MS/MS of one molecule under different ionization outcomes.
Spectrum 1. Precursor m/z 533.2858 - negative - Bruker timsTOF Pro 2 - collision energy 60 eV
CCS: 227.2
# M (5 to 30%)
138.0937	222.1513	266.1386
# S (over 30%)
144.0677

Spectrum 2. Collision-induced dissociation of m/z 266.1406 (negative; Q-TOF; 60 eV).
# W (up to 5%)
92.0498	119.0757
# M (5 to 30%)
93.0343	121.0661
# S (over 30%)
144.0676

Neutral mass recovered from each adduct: 267.1465 from 533.2858 as [2M-H]-; 267.1479 from 266.1406 as [M-H]-.
Q: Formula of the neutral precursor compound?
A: C14H21NO4
Q: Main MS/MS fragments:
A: from the [M-H]- precursor, 144.0676 C6H10NO3-, 121.0661 C8H9O-, 93.0343 C6H5O-
Q: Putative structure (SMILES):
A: O=C(CC1=CCCCC1)NC1(C(=O)O)CCOCC1
Q: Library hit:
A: 4-[2-(cyclohex-1-en-1-yl)acetamido]oxane-4-carboxylic acid
